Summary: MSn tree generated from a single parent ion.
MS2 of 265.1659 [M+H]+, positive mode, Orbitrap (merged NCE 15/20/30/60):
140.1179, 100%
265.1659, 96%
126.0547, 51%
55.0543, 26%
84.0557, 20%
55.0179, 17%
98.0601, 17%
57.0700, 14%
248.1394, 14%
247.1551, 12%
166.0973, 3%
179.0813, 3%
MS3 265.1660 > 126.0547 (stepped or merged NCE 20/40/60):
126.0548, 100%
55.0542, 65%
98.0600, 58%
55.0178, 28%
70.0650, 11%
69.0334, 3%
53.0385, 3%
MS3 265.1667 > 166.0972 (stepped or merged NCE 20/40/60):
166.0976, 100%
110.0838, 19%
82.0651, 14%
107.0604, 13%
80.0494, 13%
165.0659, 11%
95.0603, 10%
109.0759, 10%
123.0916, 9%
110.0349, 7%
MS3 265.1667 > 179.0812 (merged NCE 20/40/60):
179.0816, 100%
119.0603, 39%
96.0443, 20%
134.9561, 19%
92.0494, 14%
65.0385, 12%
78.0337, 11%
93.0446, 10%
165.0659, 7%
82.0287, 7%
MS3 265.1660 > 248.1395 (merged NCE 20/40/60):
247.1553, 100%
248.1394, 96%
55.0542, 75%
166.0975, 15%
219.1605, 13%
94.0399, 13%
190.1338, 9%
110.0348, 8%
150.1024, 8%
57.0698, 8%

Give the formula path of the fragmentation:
C13H21N4O2+ -(C7H13N3)-> C6H8NO2+
C13H21N4O2+ -(C5H9NO)-> C8H12N3O+
C13H21N4O2+ -(H3N)-> C13H18N3O2+
Which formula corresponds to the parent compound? C13H20N4O2
Canonical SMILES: CC(C)Cn1cc(NC(=O)C2CCNC(=O)C2)cn1
